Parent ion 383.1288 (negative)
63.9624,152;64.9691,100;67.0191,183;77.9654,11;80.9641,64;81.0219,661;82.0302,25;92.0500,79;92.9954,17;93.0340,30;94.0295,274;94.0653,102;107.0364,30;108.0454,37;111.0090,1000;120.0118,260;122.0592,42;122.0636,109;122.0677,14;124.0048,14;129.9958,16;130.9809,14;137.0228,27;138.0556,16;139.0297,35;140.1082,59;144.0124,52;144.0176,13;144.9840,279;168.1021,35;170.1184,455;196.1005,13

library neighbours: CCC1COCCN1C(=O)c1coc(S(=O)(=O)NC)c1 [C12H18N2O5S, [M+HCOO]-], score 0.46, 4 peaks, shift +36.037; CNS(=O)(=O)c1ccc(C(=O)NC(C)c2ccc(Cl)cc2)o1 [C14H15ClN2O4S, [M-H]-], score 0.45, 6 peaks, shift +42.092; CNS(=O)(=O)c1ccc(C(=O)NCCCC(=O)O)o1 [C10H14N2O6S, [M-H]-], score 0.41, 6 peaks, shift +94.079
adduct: [M-H]-
formula: C17H24N2O6S
smiles: O=C(COC(=O)c1ccc(S(=O)(=O)NC2CC2)o1)NC1CCCCCC1
instrument: Bruker timsTOF Pro 2
collision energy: 60 eV
ccs: 185.3
